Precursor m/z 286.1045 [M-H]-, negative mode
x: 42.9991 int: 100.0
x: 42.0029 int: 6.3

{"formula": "C18H14BNO2", "fragments": "42.9991 BO2-", "rdbe": "13", "smiles": "OB(O)c1ccc(-n2c3ccccc3c3ccccc32)cc1", "instrument": "Orbitrap ID-X", "collision_energy": "NCE 60%"}
